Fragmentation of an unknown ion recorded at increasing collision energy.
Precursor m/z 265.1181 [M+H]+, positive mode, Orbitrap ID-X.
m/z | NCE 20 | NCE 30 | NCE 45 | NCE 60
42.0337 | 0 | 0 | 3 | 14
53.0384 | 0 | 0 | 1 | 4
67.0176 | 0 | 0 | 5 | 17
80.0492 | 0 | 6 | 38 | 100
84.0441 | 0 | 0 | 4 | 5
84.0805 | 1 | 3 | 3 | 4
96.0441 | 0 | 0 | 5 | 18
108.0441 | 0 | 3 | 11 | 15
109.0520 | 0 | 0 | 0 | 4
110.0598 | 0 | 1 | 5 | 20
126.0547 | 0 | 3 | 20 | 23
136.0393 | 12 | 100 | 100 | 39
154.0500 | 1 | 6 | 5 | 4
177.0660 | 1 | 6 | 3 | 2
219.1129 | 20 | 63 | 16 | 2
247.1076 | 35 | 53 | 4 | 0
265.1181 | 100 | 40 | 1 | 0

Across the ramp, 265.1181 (C13H17N2O4+) is the base peak at the low end and 80.0492 (C5H6N+) at the high end.
{"fragments": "247.1076 C13H15N2O3+; 219.1129 C12H15N2O2+; 136.0393 C7H6NO2+; 126.0547 C6H8NO2+; 110.0598 C6H8NO+; 108.0441 C6H6NO+; 96.0441 C5H6NO+; 80.0492 C5H6N+", "formula": "C13H16N2O4", "smiles": "Cn1ccc(C(=O)N2CCCC(C(=O)O)C2)cc1=O"}
